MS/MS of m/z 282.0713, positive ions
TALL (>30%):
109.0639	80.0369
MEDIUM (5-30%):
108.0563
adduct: [M+H]+
neutral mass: 281.0634
candidate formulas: C7H15F3NO5P (+0.1 ppm), C10H6F3N7 (+1.2 ppm), C12H12FN3O2S (+2.1 ppm), C9H11ClF3N5 (-5.3 ppm), C13H13FNO3P (+8.2 ppm); 38 CHNOPSFCl formulas within 10 ppm
formula: C12H12FN3O2S
fragments: 80.0369 C4H4N2+
groups: sulfonamide; benzene ring; aryl fluoride
smiles: Cc1cc(F)ccc1S(=O)(=O)N(C)c1cnccn1
instrument: Bruker timsTOF Pro 2
collision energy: 40 eV
ccs: 160.1
